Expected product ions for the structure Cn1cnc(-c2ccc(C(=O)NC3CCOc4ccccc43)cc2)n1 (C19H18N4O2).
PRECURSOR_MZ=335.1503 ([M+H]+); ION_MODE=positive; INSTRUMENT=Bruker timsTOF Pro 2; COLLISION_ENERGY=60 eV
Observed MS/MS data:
77.040(35) C6H5+|79.055(12) C6H7+|90.035(7) C6H4N+|91.055(7) C7H7+|92.051(8) C6H6N+|103.056(12) C8H7+|104.051(65) C7H6N+|105.071(51) C8H9+|
115.042(8) C8H5N+|117.046(14)|117.059(10) C8H7N+|118.053(7)|119.062(13)|131.061(13)|132.069(7)|133.066(10) C9H9O+|
133.076(8)|158.073(53) C9H8N3+|160.088(100) C9H10N3+|203.093(7) C10H11N4O+
